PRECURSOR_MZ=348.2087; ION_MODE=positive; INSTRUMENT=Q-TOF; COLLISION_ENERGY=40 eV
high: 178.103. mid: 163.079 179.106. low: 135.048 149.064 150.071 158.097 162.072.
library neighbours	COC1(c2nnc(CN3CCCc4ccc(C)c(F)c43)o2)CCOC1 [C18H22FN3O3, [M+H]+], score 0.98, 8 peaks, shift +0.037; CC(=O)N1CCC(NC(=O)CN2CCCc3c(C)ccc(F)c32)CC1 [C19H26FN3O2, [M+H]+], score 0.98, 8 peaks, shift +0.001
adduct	[M+H]+
candidate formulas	C19H26FN3O2 (+1.5 ppm), C16H27F2N3O3 (-1.8 ppm), C18H31ClFNO2 (-3.8 ppm), C14H29N5O3S (+6.7 ppm); 28 CHNOPSFCl formulas within 10 ppm
formula	C19H26FN3O2
groups	amide; aniline nitrogen; benzene ring; piperidine; aryl fluoride
smiles	CC(=O)NC1CCCN(C(=O)CN2CCCc3c(C)ccc(F)c32)C1
